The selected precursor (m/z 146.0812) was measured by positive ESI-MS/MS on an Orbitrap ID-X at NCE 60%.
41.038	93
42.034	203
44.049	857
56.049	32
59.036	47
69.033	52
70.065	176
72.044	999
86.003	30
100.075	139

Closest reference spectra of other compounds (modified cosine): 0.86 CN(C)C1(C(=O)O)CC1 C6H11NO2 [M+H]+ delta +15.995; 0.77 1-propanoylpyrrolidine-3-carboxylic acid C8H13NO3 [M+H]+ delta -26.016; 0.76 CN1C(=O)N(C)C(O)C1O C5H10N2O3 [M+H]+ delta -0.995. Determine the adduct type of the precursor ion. [M+H]+. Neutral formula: C6H11NO3.
